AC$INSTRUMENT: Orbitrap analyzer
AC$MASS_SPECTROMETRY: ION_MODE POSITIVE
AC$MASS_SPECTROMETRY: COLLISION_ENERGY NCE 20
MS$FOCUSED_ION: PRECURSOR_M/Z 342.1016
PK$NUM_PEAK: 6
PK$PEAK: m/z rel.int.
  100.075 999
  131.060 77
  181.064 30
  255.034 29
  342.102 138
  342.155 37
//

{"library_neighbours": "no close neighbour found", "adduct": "[M+H]+", "formula": "C16H15N5O2S", "precursor_ion": "C16H16N5O2S+", "diagnostic_ions": "100.075 = methylene-morpholinium", "rdbe": "12", "smiles": "c1ccc2oc(-c3nn4c(CN5CCOCC5)nnc4s3)cc2c1"}
